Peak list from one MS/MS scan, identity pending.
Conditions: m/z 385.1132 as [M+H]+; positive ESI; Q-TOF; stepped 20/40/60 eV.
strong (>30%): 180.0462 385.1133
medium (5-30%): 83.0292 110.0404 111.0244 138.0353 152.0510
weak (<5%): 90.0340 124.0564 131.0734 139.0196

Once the [M+H]+ adduct is accounted for, M = 385.1132 - 1.0073 = 384.1059 Da.
Of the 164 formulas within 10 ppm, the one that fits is C19H17FN4O2S (+0.8 ppm, RDBE 13).
Fragment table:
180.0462 C9H7FNO2+, loss of C10H11N3S
152.0510 C8H7FNO+, loss of C11H11N3OS
138.0353 C7H5FNO+, loss of C12H13N3OS
110.0404 C6H5FN+, loss of C13H13N3O2S
Q: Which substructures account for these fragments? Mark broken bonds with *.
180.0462 *C(=O)c1cc(NC(C)=O)ccc1F
152.0510 *c1cc(NC(C)=O)ccc1F
110.0404 *Nc1ccc(F)c(*)c1
Output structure c1cc(C)cc(C)c1-c1nnc(NC(=O)c2cc(NC(C)=O)ccc2F)s1, formula C19H17FN4O2S.
